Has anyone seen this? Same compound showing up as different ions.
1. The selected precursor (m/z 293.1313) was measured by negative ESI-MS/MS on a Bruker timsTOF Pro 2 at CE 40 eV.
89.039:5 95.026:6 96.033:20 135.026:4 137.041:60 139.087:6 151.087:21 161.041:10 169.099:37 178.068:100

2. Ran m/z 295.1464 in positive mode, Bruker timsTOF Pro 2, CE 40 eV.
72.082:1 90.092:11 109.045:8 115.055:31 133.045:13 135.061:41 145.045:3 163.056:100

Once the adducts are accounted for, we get 294.1386 from 293.1313 as [M-H]-, 294.1391 from 295.1464 as [M+H]+.
1. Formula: C15H19FN2O3
2. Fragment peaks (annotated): from the [M+H]+ precursor, 163.056 C10H8FO+, 135.061 C9H8F+, 133.045 C9H6F+, 115.055 C9H7+, 90.092 C4H12NO+
3. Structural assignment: CCC(CO)NC(=O)NC(C)c1cc2cccc(F)c2o1
